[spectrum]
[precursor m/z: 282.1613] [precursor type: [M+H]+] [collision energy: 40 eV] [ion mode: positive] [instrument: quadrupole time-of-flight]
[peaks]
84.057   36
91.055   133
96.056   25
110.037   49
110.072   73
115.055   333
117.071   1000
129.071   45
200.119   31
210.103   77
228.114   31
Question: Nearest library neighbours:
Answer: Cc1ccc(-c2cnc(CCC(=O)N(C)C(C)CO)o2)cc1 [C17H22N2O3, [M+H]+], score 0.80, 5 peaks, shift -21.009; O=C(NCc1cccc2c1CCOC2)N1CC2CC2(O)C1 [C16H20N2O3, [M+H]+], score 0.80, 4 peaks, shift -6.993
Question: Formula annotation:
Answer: C17H19N3O
Question: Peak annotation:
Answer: 210.103 C13H12N3+, 129.071 C10H9+, 117.071 C9H9+, 115.055 C9H7+, 110.072 C5H8N3+, 110.037 C4H4N3O+, 91.055 C7H7+, 84.057 C3H6N3+
Question: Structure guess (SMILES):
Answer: O=C(Nc1ccnn1CC1CC1)C1(c2ccccc2)CC1
